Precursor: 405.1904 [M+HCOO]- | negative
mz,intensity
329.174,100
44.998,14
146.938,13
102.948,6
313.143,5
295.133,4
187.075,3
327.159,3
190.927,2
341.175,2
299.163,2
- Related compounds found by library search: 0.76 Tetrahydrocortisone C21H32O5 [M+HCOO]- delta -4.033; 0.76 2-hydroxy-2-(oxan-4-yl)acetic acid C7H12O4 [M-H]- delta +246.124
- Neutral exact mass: 360.1937
- Formulas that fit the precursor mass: C14H25FN6O4 (+0.2 ppm), C9H26ClFN10O2 (+2.6 ppm), C25H28S (+2.8 ppm), C21H28O5 (-4.1 ppm); 26 CHNOPSFCl formulas within 5 ppm
- Formula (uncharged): C21H28O5
- Which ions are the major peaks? 329.174 C20H25O4-, 313.143 C19H21O4-, 295.133 C19H19O3-
- How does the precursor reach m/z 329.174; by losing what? C2H4O3
- Molecule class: Lipids and lipid-like molecules > Steroids and steroid derivatives > Hydroxysteroids
- What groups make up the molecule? ketone; alcohol; steroid-type tetracycle
- Report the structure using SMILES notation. C1=CC2(C)C(=CC1=O)CCC1C2C(O)CC2(C)C1CCC2(O)C(=O)CO
- Identified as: prednisolone
- MS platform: Orbitrap ID-X
- CE: NCE 30%
